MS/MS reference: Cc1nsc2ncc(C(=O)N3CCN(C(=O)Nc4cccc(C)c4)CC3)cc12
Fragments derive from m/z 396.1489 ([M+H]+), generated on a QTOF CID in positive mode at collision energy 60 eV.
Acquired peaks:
+++ [above 30% of base peak]:
149.017 [C7H5N2S+], 177.012 [C8H5N2OS+]
++ [5-30%]:
107.991, 122.007
+ [below 5%]:
80.980, 179.029 [C8H7N2OS+]
CCS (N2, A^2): 191.2
